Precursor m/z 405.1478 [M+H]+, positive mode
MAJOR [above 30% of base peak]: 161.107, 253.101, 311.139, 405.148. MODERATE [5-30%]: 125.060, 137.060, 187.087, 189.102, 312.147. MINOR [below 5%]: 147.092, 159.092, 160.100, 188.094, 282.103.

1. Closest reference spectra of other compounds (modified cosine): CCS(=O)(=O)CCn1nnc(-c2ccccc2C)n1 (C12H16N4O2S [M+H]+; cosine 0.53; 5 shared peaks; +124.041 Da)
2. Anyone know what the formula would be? C20H24N2O5S
3. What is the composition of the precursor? C20H25N2O5S+
4. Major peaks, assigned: 312.147 C18H20N2O3+; 311.139 C18H19N2O3+; 253.101 C12H17N2O2S+; 187.087 C11H11N2O+; 161.107 C10H13N2+
5. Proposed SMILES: CCS(=O)(=O)N1CCCc2cc(NC(=O)COc3ccccc3OC)ccc21
6. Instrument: Orbitrap ID-X
7. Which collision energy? NCE 20%
